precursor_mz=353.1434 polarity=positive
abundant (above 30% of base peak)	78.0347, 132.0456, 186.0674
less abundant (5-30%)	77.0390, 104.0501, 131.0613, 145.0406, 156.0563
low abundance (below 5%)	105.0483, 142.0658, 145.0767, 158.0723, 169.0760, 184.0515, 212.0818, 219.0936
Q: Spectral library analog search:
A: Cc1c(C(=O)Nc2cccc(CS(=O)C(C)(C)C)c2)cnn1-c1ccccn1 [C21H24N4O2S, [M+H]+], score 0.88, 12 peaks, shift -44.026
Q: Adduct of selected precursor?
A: [M+H]+
Q: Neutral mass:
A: 352.1358
Q: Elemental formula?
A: C19H20N4OS
Q: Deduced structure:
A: CCSCc1cccc(NC(=O)c2cnn(-c3ccccn3)c2C)c1
Q: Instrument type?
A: Bruker timsTOF Pro 2
Q: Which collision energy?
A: 60 eV
Q: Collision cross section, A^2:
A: 181.3
